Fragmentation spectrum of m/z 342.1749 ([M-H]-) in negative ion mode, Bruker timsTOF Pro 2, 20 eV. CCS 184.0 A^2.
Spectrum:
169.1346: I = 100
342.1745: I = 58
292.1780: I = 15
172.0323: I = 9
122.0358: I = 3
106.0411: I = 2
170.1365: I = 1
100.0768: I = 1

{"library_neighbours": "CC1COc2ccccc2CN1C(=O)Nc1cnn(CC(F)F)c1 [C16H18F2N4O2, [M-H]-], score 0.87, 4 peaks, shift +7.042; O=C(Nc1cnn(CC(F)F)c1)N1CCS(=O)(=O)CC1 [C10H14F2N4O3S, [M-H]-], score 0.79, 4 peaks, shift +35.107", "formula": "C15H23F2N5O2", "smiles": "CC(C)(C)C(=O)N1CCN(C(=O)NCc2nccn2C(F)F)CC1"}
